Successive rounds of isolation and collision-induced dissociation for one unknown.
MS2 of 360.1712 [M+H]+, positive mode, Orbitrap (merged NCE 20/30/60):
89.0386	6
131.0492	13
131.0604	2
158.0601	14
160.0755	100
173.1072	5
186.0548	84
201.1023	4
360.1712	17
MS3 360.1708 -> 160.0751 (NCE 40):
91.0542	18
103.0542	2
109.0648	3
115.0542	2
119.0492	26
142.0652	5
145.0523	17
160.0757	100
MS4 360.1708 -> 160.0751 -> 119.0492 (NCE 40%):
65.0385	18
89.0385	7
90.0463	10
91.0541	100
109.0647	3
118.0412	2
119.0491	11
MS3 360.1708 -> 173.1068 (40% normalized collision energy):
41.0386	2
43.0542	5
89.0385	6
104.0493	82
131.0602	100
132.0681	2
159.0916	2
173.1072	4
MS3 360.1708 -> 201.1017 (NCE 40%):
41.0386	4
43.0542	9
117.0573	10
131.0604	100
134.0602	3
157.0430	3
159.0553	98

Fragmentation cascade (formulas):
C22H22N3O2+ -(C12H12N2O)-> C10H10NO+ -(C2H3N)-> C8H7O+
C22H22N3O2+ -(C11H9NO2)-> C11H13N2+
C22H22N3O2+ -(C10H9NO)-> C12H13N2O+
Q: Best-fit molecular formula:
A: C22H21N3O2
Q: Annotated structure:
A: c12ccccc1c(C(=O)Nc1cccc3c1ccn3C(C)C)cn(C)c2=O
